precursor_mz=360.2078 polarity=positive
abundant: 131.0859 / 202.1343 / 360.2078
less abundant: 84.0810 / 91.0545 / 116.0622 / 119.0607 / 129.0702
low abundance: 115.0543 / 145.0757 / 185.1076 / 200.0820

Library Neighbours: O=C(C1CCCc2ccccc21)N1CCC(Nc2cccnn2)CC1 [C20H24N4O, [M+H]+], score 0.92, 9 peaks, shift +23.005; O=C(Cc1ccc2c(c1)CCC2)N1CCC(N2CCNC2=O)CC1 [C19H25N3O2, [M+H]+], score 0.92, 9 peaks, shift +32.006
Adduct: [M+H]+
Neutral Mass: 359.1998
Candidate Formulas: C23H25N3O (+2.1 ppm), C14H32Cl2FN5 (-3.8 ppm), C13H31FN3O5P (+5.5 ppm), C19H31ClFNO2 (-6.2 ppm), C16H22FN9 (+6.4 ppm); 37 CHNOPSFCl formulas within 10 ppm
Formula: C23H25N3O
Diagnostic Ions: 91.0545 = benzyl/tropylium; 84.0810 = tetrahydropyridinium (piperidine type)
Rdbe: 13
Name: 4-{1H-pyrrolo[2,3-b]pyridin-3-yl}-1-(1,2,3,4-tetrahydronaphthalene-1-carbonyl)piperidine
Smiles: O=C(C1CCCc2ccccc21)N1CCC(c2c[nH]c3ncccc23)CC1
Instrument: Bruker timsTOF Pro 2
Collision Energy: 20/40/60 eV combined
Ccs: 192.8
